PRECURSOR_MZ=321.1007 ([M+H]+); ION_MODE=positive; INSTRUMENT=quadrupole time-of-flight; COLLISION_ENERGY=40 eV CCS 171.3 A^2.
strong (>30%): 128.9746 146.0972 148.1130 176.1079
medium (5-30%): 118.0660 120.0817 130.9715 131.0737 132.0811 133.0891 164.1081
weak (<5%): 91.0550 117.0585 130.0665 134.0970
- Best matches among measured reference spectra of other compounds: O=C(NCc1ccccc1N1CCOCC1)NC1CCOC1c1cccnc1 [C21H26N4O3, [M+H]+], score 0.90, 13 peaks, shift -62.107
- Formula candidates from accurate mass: C12H18FN2O5P (-1.0 ppm), C16H17ClN2O3 (+2.0 ppm), C10H17F4N2O3P (+6.7 ppm), C11H23ClFO5P (-6.7 ppm), C8H22FN4O2PS2 (+8.9 ppm); 75 CHNOPSFCl formulas within 10 ppm
- What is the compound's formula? C16H17ClN2O3
- formula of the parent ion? C16H18ClN2O3+
- Which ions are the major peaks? 176.1079 C11H14NO+; 164.1081 C10H14NO+; 148.1130 C10H14N+; 146.0972 C10H12N+; 132.0811 C9H10N+; 128.9746 C5H2ClO2+; 120.0817 C8H10N+; 118.0660 C8H8N+
- Structural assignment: O=C(NCc1ccccc1N1CCOCC1)c1ccc(Cl)o1
- What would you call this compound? 5-chloro-N-{[2-(morpholin-4-yl)phenyl]methyl}furan-2-carboxamide
